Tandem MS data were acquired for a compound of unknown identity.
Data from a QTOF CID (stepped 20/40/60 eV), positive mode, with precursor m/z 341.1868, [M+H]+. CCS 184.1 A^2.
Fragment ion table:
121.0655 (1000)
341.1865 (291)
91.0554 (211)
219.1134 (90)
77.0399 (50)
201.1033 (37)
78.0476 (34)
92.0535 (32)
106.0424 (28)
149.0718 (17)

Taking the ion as [M+H]+, the neutral mass is 341.1868 - 1.0073 = 340.1795 Da.
Taking C20H24N2O3 from the 41 candidates at 10 ppm (+2.4 ppm error, RDBE 10).
Subformula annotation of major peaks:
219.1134 C12H15N2O2+, loss of C8H10O
201.1033 C12H13N2O+, loss of C8H12O2
121.0655 C8H9O+, loss of C12H16N2O2
91.0554 C7H7+, loss of C13H18N2O3; benzyl/tropylium
77.0399 C6H5+, loss of C14H20N2O3; phenyl
The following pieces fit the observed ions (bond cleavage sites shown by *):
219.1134 *N(CC1CCCO1)C(=O)c1ccc(C)cn1
121.0655 *Cc1cccc(OC)c1
91.0554 *Cc1cccc(*)c1
77.0399 *c1cccc(*)c1
Answer: C20H24N2O3, COc1cccc(CN(CC2CCCO2)C(=O)c2ccc(C)cn2)c1
